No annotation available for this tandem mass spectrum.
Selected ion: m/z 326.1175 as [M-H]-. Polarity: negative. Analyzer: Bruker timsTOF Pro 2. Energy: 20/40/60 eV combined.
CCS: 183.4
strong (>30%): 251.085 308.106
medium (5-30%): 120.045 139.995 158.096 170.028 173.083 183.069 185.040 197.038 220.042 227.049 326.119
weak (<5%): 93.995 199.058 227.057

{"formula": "C14H21N3O4S", "smiles": "CNC(=O)CC1CN(c2ccc(S(=O)(=O)NC)cc2)CC1O"}
